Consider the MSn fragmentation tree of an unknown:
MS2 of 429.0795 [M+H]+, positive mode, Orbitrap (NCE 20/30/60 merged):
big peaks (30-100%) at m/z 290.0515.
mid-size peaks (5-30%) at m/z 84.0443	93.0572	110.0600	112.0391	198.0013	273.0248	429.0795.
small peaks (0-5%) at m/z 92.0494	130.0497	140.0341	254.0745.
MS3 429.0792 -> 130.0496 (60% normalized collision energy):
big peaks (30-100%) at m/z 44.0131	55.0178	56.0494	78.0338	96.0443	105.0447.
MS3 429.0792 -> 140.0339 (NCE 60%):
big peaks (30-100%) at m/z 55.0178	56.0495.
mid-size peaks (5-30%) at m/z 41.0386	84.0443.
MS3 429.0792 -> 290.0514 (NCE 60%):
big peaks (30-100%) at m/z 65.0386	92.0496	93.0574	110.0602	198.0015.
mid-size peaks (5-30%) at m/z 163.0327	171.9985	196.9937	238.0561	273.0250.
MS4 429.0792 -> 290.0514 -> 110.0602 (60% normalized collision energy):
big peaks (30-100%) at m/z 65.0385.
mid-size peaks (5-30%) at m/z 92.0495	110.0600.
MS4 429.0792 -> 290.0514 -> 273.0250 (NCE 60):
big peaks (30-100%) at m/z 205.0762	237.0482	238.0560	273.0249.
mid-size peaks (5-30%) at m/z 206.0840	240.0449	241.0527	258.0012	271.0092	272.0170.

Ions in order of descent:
C20H18ClN4O3S+ -(C14H12ClN3S)-> C6H6NO3+
C20H18ClN4O3S+ -(C6H5NO3)-> C14H13ClN3S+ -(H3N)-> C14H10ClN2S+
Formula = C20H17ClN4O3S
Smiles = Cc1c(Cl)ccc2sc(N(Cc3ccccn3)C(=O)CN3C(=O)CCC3=O)nc12
